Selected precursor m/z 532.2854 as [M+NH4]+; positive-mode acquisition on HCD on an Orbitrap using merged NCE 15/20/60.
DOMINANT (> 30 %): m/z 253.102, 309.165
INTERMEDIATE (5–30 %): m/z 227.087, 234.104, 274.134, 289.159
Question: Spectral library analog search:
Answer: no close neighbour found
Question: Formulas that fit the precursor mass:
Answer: C33H35FO4 (-0.7 ppm), C27H43ClO5S (-0.8 ppm), C30H36F2O5 (-2.9 ppm); 127 CHNOPSFCl formulas within 5 ppm
Question: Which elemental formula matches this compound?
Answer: C33H35FO4
Question: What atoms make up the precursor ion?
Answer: C33H39FNO4+
Question: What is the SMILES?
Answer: COc1ccc(F)c(-c2ccc(COc3cccc(C(CC(=O)O)C4CC4)c3)cc2C2=CCCC2(C)C)c1
